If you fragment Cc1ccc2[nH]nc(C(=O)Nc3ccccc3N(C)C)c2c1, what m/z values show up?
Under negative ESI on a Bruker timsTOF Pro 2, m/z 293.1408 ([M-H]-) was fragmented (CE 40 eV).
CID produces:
130.054;0.130 "C8H6N2-"
131.062;1.000 "C8H7N2-"
